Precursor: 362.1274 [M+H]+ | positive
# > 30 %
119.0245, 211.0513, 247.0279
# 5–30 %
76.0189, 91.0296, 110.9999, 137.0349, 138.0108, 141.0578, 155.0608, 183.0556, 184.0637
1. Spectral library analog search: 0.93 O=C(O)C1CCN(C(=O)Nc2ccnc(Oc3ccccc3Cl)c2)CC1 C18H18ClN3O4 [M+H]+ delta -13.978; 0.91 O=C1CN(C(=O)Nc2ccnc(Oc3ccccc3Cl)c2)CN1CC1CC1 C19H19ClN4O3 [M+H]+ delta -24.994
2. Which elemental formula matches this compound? C18H20ClN3O3
3. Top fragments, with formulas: 247.0279 C12H8ClN2O2+, 119.0245 C6H3N2O+, 91.0296 C5H3N2+
4. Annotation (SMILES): CC1CN(C(=O)Nc2ccnc(Oc3ccccc3Cl)c2)CC(C)O1
5. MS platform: Bruker timsTOF Pro 2
6. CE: 60 eV
7. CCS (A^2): 189.6
